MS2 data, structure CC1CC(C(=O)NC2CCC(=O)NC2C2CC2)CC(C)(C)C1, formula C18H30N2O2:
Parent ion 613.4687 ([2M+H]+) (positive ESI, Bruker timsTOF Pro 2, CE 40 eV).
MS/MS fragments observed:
125.133 = 5 C9H17+, 137.108 = 13 C8H13N2+, 138.092 = 10 C8H12NO+, 155.119 = 34 C8H15N2O+
290.213 = 6 C18H28NO2+, 307.238 = 100 C18H31N2O2+
